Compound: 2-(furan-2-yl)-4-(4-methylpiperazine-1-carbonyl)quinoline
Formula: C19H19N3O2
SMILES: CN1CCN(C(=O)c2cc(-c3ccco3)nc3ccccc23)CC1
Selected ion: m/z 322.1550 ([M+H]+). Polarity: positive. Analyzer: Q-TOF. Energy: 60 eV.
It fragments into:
BEGIN PEAKS
128.050	9 <C9H6N+>
139.054	7
140.050	6 <C10H6N+>
166.066	18 <C12H8N+>
167.074	100 <C12H9N+>
168.081	55 <C12H10N+>
180.081	7 <C13H10N+>
195.069	26 <C13H9NO+>
196.076	33 <C13H10NO+>
209.084	8 <C14H11NO+>
END PEAKS
